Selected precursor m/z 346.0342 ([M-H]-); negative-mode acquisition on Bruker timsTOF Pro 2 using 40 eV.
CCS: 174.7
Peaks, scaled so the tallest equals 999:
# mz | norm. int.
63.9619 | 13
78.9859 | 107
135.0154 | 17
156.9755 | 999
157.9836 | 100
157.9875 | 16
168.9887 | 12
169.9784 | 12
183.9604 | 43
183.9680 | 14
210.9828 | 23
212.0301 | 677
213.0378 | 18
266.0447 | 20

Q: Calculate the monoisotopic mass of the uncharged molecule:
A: 347.0417
Q: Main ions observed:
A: 212.0301 C10H11ClNS-, 157.9836 C6H5ClNS-, 78.9859 CH3O2S-
Q: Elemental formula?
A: C14H18ClNO3S2
Q: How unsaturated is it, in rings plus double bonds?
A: 6
Q: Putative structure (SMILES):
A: CC1CCN(C(=O)CCS(C)(=O)=O)c2cc(Cl)ccc2S1
